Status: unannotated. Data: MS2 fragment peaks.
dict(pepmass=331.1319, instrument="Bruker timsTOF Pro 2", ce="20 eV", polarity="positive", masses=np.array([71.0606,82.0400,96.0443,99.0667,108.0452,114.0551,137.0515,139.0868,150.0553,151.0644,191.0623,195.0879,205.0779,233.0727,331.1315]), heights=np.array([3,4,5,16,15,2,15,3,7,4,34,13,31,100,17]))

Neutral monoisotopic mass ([M+H]+): 331.1319 - 1.0073 = 330.1246 Da
Of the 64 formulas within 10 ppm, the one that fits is C15H15FN6O2 (+1.7 ppm, RDBE 11).
Interpreting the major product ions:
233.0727 C12H10FN2O2+, loss of C3H6N4
205.0779 C11H10FN2O+, loss of C4H6N4O
191.0623 C10H8FN2O+, loss of C5H8N4O
137.0515 C7H6FN2+, loss of C8H10N4O2
99.0667 C3H7N4+, loss of C12H9FN2O2
96.0443 C5H6NO+, loss of C10H10FN5O
82.0400 C3H4N3+, loss of C12H12FN3O2
Substructures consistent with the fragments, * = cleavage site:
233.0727 *C(=O)CCCc1nc(-c2ccc(F)cc2)no1
205.0779 *CCCc1nc(-c2ccc(F)cc2)no1
191.0623 *CCc1nc(-c2ccc(F)cc2)no1
99.0667 *NCc1c[nH]nn1
Result: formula C15H15FN6O2, SMILES O=C(CCCc1nc(-c2ccc(F)cc2)no1)NCc1c[nH]nn1
